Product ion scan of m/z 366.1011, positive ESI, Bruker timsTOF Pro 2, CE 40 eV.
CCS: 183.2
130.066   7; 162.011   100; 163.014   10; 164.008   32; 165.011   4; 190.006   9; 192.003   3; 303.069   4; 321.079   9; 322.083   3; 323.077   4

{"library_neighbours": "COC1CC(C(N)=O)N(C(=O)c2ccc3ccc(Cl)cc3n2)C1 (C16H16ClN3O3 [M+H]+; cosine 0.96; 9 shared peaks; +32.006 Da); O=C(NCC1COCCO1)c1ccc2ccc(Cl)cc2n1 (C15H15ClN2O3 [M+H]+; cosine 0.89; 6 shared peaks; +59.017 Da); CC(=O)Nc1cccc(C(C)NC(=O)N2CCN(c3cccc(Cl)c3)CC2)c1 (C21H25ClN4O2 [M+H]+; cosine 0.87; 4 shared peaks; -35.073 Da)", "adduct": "[M+H]+", "candidate_formulas": "C8H19ClF2N7O3P (-1.5 ppm), C14H20FNO7S (-1.7 ppm), C20H16ClN3O2 (+2.0 ppm), C9H18ClF2N5O6 (+6.7 ppm), C11H19ClF3N3O5 (-7.4 ppm); 114 CHNOPSFCl formulas within 10 ppm", "formula": "C20H16ClN3O2", "rdbe": "14", "smiles": "NC(=O)C1Cc2ccccc2CN1C(=O)c1ccc2ccc(Cl)cc2n1"}
